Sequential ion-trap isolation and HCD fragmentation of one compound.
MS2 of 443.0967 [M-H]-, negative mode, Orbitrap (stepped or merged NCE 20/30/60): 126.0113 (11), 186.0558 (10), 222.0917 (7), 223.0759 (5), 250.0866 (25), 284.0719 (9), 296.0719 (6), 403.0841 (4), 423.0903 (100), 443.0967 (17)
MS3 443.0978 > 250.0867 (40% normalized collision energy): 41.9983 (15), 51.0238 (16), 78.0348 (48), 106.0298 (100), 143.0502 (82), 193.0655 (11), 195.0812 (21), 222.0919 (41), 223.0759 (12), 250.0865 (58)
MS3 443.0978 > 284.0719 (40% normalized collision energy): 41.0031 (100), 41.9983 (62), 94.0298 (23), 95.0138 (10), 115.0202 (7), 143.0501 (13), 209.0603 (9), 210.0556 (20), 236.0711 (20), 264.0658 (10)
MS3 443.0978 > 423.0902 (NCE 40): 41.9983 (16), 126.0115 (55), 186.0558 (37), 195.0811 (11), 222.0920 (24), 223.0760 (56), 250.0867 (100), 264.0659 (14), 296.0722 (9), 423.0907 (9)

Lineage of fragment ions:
C23H18ClF2N2O3- -(C7H6ClF2NO)-> C16H12NO2-
C23H18ClF2N2O3- -(FH)-> C23H17ClFN2O3-
1. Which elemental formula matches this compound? C23H19ClF2N2O3
2. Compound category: Benzenoids > Benzene and substituted derivatives > Benzoyl derivatives
3. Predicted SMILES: O=C(Nc1ccc(Cl)cc1)C1CN(C(=O)c2cccc(-c3ccco3)c2)CC(F)(F)C1
